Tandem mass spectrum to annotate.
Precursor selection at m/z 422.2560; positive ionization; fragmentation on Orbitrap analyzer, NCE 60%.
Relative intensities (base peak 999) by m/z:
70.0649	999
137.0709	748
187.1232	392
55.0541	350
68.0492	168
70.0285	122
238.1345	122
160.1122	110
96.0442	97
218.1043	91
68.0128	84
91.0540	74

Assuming [M+H]+, what neutral mass results? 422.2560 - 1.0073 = 421.2487 Da.
25 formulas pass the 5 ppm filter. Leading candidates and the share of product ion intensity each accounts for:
C21H32FN5O3 -0.5 ppm, 96%
C22H36N3O3P -1.7 ppm, 96%
C15H33FN9O2P +2.0 ppm, 100%
C24H31N5O2 +2.3 ppm, 100%
Parsimony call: C24H31N5O2 (+2.3 ppm, RDBE 12) beats C15H33FN9O2P, which covers the fragments equally but needs more heteroatom kinds.
Top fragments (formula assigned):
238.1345 C15H16N3+, loss of C9H16N2O2
160.1122 C11H14N+, loss of C13H18N4O2
96.0442 C5H6NO+, loss of C19H26N4O
70.0649 C4H8N+, loss of C20H24N4O2; pyrrolinium (proline/pyrrolidine immonium)
70.0285 C3H4NO+, loss of C21H28N4O
68.0492 C4H6N+, loss of C20H26N4O2
55.0541 C4H7+, loss of C20H25N5O2
Fragment-to-structure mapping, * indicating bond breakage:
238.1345 *c1cc(*)nc(N2CCCC(c3ccccc3)C2)n1
160.1122 *N1CCCC(c2ccccc2)C1
96.0442 *C(=O)NCC1CC1
70.0649 *NCC1CC1
Note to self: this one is O=C(NCC1CC1)c1cc(N2CCC(O)C2)nc(N2CCCC(c3ccccc3)C2)n1, C24H31N5O2.
